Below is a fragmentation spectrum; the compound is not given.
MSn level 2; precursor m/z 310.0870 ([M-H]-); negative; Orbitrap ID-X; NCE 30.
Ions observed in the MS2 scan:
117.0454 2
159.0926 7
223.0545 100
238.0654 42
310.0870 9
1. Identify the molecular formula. C13H17N3O4S
2. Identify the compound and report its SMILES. CC(NS(=O)(=O)c1ccc2c(cnn2C(C)C)c1)C(=O)O
